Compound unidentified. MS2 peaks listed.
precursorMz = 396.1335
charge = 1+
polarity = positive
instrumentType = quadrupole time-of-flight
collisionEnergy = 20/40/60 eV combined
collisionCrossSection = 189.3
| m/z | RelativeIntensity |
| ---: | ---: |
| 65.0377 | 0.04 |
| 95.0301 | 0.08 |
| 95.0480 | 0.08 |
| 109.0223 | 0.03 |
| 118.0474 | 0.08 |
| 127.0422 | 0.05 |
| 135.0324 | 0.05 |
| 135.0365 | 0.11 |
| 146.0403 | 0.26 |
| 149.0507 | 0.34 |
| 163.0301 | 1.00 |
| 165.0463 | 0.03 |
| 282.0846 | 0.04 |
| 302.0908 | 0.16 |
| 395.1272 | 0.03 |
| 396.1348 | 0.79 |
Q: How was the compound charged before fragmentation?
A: [M+H-CH3OH]+
Q: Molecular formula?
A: C20H21F4N3O3
Q: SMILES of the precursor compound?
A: C1CC(c2nc(-c3ccc(F)cc3)no2)(C(F)(F)F)CN1C(=O)CC1(COC)CC1
